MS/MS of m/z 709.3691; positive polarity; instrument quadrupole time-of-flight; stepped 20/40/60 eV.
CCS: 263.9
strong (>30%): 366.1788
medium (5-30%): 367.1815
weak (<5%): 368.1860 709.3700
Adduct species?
[2M+Na]+
What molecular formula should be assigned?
C19H25N3O3
Identify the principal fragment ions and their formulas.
366.1788 C19H25N3NaO3+
